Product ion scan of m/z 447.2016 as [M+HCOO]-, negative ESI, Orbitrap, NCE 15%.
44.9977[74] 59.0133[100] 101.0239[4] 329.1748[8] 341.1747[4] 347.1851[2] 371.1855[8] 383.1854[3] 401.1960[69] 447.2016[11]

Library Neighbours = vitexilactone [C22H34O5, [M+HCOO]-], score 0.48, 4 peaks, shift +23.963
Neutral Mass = 402.2042
Candidate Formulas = C17H31N4O5P (+0.5 ppm), C9H24F6N10O (-1.2 ppm), C23H30O6 (-2.1 ppm), C16H35FN2O4S2 (+2.9 ppm), C19H27ClN8 (-3.3 ppm); 48 CHNOPSFCl formulas within 5 ppm
Formula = C23H30O6
Precursor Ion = C24H31O8-
Diagnostic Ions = 59.0133 = acetate or sugar cross-ring ion
Class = Lipids and lipid-like molecules > Steroids and steroid derivatives > Pregnane steroids
Np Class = Terpenoids; Steroids
Name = prednisolone acetate
Smiles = CC(=O)OCC(=O)C1(O)CCC2C3CCC4=CC(=O)C=CC4(C)C3C(O)CC21C
